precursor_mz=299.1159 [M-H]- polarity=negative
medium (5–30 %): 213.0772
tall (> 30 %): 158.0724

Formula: C15H16N4O3
Proposed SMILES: Cc1nnc(-c2ccc(C(=O)N3CCC(C(=O)O)C3)cc2)[nH]1
Which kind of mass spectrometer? Bruker timsTOF Pro 2
Energy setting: 40 eV
Collision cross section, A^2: 177.8
